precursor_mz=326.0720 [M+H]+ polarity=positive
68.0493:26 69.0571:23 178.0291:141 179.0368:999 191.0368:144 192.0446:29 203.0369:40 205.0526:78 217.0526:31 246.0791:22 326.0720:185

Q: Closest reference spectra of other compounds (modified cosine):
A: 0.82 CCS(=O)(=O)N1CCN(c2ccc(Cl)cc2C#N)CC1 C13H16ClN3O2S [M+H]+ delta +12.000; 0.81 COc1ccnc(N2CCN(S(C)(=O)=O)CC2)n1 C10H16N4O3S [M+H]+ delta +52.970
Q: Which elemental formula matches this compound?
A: C14H16ClN3O2S
Q: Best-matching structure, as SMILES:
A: CS(=O)(=O)N1CCN(c2ccc3cc(Cl)ccc3n2)CC1
Q: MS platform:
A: Orbitrap ID-X
Q: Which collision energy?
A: NCE 45
